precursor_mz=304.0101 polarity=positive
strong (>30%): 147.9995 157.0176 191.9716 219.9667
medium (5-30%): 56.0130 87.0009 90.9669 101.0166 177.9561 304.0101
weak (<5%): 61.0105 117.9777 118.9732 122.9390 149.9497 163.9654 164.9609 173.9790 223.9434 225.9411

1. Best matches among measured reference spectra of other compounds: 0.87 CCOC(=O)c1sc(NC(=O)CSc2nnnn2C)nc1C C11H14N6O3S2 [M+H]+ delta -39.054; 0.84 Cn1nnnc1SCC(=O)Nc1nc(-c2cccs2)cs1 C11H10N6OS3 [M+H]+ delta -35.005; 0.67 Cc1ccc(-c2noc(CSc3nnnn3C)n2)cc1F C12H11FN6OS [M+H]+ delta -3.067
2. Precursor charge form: [M+H]+
3. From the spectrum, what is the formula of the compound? C7H9N7OS3
4. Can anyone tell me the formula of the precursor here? C7H10N7OS3+
5. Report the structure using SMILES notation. CSc1nnc(NC(=O)CSc2nnnn2C)s1
6. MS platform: Orbitrap ID-X
7. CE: NCE 20%
